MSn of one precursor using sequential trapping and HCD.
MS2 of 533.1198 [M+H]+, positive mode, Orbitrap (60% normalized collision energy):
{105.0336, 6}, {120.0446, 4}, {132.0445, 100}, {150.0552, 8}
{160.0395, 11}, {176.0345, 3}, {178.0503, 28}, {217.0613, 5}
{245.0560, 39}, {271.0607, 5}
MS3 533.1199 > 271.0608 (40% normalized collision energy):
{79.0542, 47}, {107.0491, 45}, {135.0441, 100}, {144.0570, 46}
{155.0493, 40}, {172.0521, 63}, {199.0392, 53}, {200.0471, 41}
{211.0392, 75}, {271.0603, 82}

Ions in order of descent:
C27H21N2O10+ -(C12H10N2O5)-> C15H11O5+
{"formula": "C27H20N2O10", "class": "Benzenoids > Benzene and substituted derivatives > Diphenylethers", "smiles": "COc1ccc(C(=O)OC2C=COC=C3C=C4C(=O)N(C)C(=O)C(=O)N4C32)cc1Oc1cc(C=O)ccc1O", "name": "Dethiosecoemestrin"}
